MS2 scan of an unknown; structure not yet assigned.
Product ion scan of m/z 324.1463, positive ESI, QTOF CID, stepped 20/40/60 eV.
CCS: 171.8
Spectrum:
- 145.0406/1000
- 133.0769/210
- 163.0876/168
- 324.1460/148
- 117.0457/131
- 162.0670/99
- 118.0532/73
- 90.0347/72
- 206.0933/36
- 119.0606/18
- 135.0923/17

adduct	[M+H]+
formula	C17H17N5O2
name	N-[4-(pyrimidin-2-yl)oxan-4-yl]pyrrolo[1,2-b]pyridazine-7-carboxamide
smiles	O1CCC(NC(=O)c2ccc3cccnn23)(c2ncccn2)CC1
